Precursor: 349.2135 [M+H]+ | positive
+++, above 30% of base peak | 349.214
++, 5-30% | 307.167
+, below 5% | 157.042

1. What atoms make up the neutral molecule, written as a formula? C20H24N6
2. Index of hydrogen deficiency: 12
3. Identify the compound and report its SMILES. CC(C)n1cnnc1C1CCN(c2ccnc(-c3ccccc3)n2)CC1
4. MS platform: Orbitrap ID-X
5. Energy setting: 20% (normalized)
